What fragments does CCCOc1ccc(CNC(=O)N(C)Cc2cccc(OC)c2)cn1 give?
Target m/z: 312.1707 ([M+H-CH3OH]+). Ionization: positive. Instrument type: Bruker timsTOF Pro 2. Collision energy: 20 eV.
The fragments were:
strong (>30%): 109.077 [C6H9N2+] 312.171 [C18H22N3O2+]
medium (5-30%): 135.056 [C7H7N2O+] 161.097
CCS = 180.8
